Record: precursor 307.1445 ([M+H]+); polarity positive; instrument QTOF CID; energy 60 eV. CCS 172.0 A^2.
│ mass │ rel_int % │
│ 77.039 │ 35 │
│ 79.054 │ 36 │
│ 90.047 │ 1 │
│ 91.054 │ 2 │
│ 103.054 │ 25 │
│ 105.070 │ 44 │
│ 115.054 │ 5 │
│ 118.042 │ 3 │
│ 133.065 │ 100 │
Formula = C19H18N2O2
Smiles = Cc1ccc2nc(CCc3ccc4c(c3)CCO4)[nH]c(=O)c2c1
